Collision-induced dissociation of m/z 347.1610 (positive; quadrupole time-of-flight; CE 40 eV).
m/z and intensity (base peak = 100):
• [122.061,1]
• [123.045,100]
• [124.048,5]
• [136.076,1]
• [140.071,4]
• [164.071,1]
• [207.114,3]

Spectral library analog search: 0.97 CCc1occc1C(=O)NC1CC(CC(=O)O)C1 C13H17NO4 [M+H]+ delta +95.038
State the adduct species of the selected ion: [M+H]+
Formula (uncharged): C18H22N2O5
Precursor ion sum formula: C18H23N2O5+
Annotate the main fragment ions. 207.114 C11H15N2O2+; 140.071 C7H10NO2+; 123.045 C7H7O2+
Suggested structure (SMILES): Cc1cc(C)c(C(=O)NC2COCC2NC(=O)c2oc(C)cc2C)o1
